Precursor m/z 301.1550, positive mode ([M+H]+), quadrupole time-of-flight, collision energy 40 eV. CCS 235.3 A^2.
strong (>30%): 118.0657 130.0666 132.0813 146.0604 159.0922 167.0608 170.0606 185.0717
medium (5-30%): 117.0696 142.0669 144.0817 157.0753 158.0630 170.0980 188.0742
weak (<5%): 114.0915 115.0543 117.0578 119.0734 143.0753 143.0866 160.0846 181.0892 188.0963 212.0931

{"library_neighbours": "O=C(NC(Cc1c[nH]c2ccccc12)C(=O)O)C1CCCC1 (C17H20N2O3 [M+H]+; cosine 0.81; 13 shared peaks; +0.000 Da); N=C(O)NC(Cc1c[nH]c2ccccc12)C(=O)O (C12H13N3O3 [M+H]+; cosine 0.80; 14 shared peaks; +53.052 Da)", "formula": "C17H20N2O3", "groups": "carboxylic acid, amide, benzene ring, indole", "smiles": "CC(C(=O)NC(Cc1c[nH]c2ccccc12)C(=O)O)C1CC1", "name": "2-(2-cyclopropylpropanamido)-3-(1H-indol-3-yl)propanoic acid"}
